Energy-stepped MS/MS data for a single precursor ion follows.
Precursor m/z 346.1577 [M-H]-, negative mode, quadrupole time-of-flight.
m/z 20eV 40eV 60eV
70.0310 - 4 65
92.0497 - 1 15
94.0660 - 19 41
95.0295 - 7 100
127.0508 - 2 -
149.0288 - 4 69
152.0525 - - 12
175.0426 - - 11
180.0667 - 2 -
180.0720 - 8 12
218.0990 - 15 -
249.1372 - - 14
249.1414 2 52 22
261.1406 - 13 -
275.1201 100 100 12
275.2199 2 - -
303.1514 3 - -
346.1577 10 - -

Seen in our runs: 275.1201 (C15H16FN2O2-) tops the low-energy scan, 95.0295 (C6H4F-) tops the high-energy scan.
{"formula": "C18H22FN3O3", "name": "N-[cyclopentyl(4-fluorophenyl)methyl]-2-(2,4-dioxo-1,3-diazinan-1-yl)acetamide", "smiles": "O=C1CCN(CC(=O)NC(c2ccc(F)cc2)C2CCCC2)C(=O)N1"}
